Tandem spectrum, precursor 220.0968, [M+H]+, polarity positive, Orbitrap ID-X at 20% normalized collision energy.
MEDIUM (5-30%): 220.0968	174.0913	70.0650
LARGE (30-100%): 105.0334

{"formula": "C12H13NO3", "fragments": "174.0913 C11H12NO+, 105.0334 C7H5O+, 70.0650 C4H8N+", "neutral_losses": "CH2O2 (formic acid (or H2O + CO)) to 174.0913", "smiles": "O=C(O)C1CCCN1C(=O)c1ccccc1"}
